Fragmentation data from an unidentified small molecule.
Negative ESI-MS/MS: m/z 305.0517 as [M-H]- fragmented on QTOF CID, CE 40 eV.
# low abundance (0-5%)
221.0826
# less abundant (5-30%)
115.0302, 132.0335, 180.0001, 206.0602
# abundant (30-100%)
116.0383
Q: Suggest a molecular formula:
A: C13H11FN4O2S
Q: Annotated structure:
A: S(=O)(=O)(c1c[nH]c2ncccc12)N(C)c1ncccc1F
